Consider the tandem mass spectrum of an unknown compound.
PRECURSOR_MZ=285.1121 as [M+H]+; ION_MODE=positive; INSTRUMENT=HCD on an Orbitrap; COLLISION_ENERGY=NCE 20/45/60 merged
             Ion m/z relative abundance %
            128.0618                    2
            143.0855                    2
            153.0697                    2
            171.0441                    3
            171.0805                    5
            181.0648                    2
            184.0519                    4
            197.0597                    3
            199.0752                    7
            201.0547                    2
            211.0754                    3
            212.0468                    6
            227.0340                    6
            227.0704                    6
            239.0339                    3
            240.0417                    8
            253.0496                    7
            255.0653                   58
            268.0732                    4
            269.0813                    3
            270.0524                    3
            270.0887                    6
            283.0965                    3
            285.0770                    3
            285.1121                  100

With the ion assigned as [M+H]+, the free molecule has mass 285.1121 - 1.0073 = 284.1048.
19 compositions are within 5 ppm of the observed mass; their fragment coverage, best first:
C17H16O4 -0.1 ppm, 91%
C8H18FN4O4P -0.5 ppm, 90%
C7H14F2N6O4 +1.3 ppm, 87%
Formula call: C17H16O4 | -0.1 ppm | RDBE 10
Here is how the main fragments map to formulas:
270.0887 C16H14O4+, loss of a methyl radical (CH3)
268.0732 C16H12O4+, loss of CH5
255.0653 C15H11O4+, loss of C2H6
240.0417 C14H8O4+, loss of C3H9
227.0704 C14H11O3+, loss of C3H6O
212.0468 C13H8O3+, loss of C4H9O
211.0754 C14H11O2+, loss of C3H6O2
199.0752 C13H11O2+, loss of C4H6O2
197.0597 C13H9O2+, loss of C4H8O2
Portions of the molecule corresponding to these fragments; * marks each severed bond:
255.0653 *C(C)(C)c1c2occc2c(OC)c2ccc(=O)oc12
227.0704 *c1c2ccoc2c(C(*)(C)C)c2oc(=O)ccc12
Compound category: Furanocoumarins
The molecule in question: Furopinnarin (C17H16O4), SMILES C=CC(C)(C)c1c2occc2c(OC)c2ccc(=O)oc12.
